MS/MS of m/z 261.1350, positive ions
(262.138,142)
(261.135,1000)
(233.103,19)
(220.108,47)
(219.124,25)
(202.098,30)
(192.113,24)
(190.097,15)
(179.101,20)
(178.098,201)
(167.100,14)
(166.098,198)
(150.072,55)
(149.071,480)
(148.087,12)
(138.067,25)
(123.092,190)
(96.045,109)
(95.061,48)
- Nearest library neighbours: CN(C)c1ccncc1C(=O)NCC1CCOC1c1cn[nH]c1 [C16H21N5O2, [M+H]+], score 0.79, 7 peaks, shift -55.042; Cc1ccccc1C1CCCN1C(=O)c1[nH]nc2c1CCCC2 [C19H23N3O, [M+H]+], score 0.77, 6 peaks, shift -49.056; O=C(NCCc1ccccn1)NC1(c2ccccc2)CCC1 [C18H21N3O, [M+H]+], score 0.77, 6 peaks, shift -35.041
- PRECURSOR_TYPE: [M+H]+
- Exact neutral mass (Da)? 260.1273
- Candidate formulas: C13H16N4O2 (+1.5 ppm), C10H20ClF3N2 (+3.9 ppm), C8H17ClN8 (+4.8 ppm), C8H16F4N4O (+6.5 ppm), C7H18F2N4O4 (-7.3 ppm); 11 CHNOPSFCl formulas within 10 ppm
- Top-ranked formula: C13H16N4O2
- Which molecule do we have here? 5-cyclopropyl-1-methyl-N-[(3-methyl-1,2-oxazol-5-yl)methyl]-1H-pyrazole-3-carboxamide
- Top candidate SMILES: Cc1cc(CNC(=O)c2cc(C3CC3)n(C)n2)on1
- Instrument: Bruker timsTOF Pro 2
- CE: 20 eV
